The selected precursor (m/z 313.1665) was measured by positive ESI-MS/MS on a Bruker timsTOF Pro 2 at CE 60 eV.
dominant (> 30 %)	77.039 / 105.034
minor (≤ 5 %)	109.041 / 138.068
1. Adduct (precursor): [M+H]+
2. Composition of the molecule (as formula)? C17H20N4O2
3. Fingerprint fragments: 105.034 = benzoyl; 77.039 = phenyl
4. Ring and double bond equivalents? 10
5. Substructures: amide; methoxy; benzene ring; pyrimidine
6. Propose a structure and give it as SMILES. COc1ccnc(N2CCCN(C(=O)c3ccccc3)CC2)n1
